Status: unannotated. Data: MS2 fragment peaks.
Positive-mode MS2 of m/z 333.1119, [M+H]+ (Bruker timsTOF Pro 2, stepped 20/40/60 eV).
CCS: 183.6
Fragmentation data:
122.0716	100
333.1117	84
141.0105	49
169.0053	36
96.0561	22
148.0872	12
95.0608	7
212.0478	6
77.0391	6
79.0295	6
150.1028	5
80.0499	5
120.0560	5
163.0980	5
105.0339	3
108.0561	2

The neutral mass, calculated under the [M+H]+ assumption, is 333.1119 - 1.0073 = 332.1046 Da.
10 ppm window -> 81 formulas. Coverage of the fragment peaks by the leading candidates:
C9H17ClN10S -0.2 ppm, 100%
C16H17ClN4O2 +1.9 ppm, 100%
C11H18Cl2N8 +4.4 ppm, 100%
Fragment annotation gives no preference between C16H17ClN4O2 and C11H18Cl2N8; C16H17ClN4O2 is the formula (+1.9 ppm, RDBE 10).
Fragment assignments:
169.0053 C8H6ClO2+, loss of C8H12N4
148.0872 C8H10N3+, loss of C8H8ClNO2
141.0105 C7H6ClO+, loss of C9H12N4O
122.0716 C6H8N3+, loss of C10H10ClNO2
96.0561 C4H6N3+, loss of C12H12ClNO2
Fragment-to-structure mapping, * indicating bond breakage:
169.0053 *Cc1ccc(C(=O)O)c(Cl)c1
148.0872 *CCN(CC*)c1ncccn1
141.0105 *C(=O)c1ccc(*)cc1Cl
96.0561 *N(*)c1ncccn1
Conclusion: 2-chloro-4-{[4-(pyrimidin-2-yl)piperazin-1-yl]methyl}benzoic acid, C16H17ClN4O2, O=C(O)c1ccc(CN2CCN(c3ncccn3)CC2)cc1Cl.
